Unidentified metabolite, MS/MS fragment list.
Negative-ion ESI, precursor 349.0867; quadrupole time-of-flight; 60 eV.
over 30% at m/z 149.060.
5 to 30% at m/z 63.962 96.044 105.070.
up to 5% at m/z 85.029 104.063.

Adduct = [M-H]-
Formula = C16H18N2O5S
Smiles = Cc1cc(C)c(S(=O)(=O)Nc2c(C)noc2C2CC2)cc1C(=O)O
